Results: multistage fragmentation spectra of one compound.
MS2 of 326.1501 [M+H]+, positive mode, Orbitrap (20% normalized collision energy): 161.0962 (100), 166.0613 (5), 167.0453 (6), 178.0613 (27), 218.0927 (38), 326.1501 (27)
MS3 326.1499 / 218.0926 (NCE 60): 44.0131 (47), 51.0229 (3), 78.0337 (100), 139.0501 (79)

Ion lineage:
C18H20N3O3+, minus C7H8O gives C11H12N3O2+
1. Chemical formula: C18H19N3O3
2. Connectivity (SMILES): COc1ccc(C2CCN(C(=O)c3ccc(C(N)=O)cn3)C2)cc1
